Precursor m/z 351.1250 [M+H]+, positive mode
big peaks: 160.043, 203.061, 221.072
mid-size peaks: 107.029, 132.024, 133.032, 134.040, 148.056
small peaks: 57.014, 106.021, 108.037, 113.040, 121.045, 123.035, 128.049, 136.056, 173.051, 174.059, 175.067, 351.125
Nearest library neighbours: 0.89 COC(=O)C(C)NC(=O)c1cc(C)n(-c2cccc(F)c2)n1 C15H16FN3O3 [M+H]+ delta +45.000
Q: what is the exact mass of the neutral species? 350.1179
Which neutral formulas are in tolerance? C19H15FN4O2 (-0.5 ppm), C13H20ClF5N2O (-2.0 ppm), C15H24Cl2N2O3 (+3.8 ppm), C14H23F5S2 (+4.5 ppm); 47 CHNOPSFCl formulas within 5 ppm
Neutral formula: C19H15FN4O2
Assigned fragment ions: 203.061 C11H8FN2O+, 174.059 C10H7FN2+, 160.043 C9H5FN2+
Does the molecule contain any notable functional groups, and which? amide, lactam, benzene ring, pyrazole, aryl fluoride
Give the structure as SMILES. Cc1cc(C(=O)Nc2ccc3c(c2)C(=O)NC3)nn1-c1ccc(F)cc1
Instrument: Orbitrap ID-X, MSn scans merged into one pseudo-MS2
Collision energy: stepped or merged NCE 20/30/40/60
